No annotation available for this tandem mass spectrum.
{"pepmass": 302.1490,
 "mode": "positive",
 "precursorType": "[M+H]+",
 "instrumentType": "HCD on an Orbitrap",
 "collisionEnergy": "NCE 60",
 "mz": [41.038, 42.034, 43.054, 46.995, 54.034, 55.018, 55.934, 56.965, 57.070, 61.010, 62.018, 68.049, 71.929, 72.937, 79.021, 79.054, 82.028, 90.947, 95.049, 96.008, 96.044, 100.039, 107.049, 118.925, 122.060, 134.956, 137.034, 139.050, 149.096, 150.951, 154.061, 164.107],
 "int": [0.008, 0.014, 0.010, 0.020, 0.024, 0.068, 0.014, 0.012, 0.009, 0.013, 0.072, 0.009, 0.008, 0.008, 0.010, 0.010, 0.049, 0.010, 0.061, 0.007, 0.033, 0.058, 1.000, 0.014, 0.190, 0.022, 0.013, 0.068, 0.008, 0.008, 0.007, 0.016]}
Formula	C16H19N3O3
Name	2-METHOXY-N-[(4-PROPOXYPHENYL)METHYL]PYRIMIDINE-5-CARBOXAMIDE
Smiles	CCCOc1ccc(CNC(=O)c2cnc(OC)nc2)cc1
